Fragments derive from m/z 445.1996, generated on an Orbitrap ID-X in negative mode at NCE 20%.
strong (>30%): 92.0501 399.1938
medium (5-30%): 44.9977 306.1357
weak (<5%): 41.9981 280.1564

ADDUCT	[M+HCOO]-
PRECURSOR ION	C24H25N6O3-
FORMULA	C23H24N6O
SMILES	O=C(Nc1ccccc1)N1CCC(Nc2nc(-c3cccnc3)nc3c2CCC3)C1
